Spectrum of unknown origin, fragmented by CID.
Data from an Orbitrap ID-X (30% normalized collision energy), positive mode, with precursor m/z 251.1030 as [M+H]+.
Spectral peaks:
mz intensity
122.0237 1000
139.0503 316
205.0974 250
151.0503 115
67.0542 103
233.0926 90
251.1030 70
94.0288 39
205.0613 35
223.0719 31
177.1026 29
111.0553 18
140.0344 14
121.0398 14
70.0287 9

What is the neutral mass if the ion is [M+H]+? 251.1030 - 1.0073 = 250.0957 Da.
Neutral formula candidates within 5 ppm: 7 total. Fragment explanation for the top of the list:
C12H20ClFS -0.4 ppm, 7%
C12H14N2O4 +1.5 ppm, 100%
C10H16F2N2OS +2.3 ppm, 17%
C7H15ClN6O2 +4.9 ppm, 9%
Note: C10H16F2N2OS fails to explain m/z 122.0237, but C12H14N2O4 accounts for it as C6H4NO2+.
Fragment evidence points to C12H14N2O4; deviation +1.5 ppm, 7 rings plus double bonds.
Diagnostic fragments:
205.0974 C11H13N2O2+, loss of formic acid (or H2O + CO) (CH2O2)
151.0503 C7H7N2O2+, loss of C5H8O2
139.0503 C6H7N2O2+, loss of C6H8O2
122.0237 C6H4NO2+, loss of C6H11NO2
67.0542 C5H7+, loss of C7H8N2O4
Fragment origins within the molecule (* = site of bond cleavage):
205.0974 *C1(CNC(=O)c2cc[nH]c(=O)c2)CCC1
151.0503 *CNC(=O)c1cc[nH]c(=O)c1
139.0503 *NC(=O)c1cc[nH]c(=O)c1
122.0237 *C(=O)c1cc[nH]c(=O)c1
The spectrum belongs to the C12H14N2O4 compound O=C(NCC1(C(=O)O)CCC1)c1cc[nH]c(=O)c1.
